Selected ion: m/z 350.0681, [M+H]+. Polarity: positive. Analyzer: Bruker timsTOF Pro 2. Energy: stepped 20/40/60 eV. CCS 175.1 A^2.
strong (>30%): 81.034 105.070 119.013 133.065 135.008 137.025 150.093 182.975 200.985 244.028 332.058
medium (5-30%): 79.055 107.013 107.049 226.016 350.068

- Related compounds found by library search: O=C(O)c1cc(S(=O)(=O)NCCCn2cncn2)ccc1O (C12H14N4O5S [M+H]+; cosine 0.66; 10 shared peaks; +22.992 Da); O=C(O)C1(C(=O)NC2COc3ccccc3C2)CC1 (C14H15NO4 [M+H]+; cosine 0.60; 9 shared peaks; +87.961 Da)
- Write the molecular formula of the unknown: C16H15NO6S
- Assign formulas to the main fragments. 244.028 C9H10NO5S+, 200.985 C7H5O5S+, 182.975 C7H3O4S+, 135.008 C7H3O3+, 105.070 C8H9+
- SMILES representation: O=C(O)c1cc(S(=O)(=O)N2CCOc3ccccc3C2)ccc1O
